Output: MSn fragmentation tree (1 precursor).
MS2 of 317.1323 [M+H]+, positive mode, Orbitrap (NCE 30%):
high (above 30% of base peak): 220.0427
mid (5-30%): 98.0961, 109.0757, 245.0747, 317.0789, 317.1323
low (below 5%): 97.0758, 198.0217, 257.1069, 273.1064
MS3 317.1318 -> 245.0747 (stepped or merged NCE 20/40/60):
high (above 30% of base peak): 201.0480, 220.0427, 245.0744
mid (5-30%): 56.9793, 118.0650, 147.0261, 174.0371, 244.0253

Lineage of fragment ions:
C17H21N2O2S+ -(C4H8O)-> C13H13N2OS+
Composition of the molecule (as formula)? C17H20N2O2S
Translate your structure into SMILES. Cc1ccccc1-c1nc(C(=O)N2CCOCC(C)C2)cs1
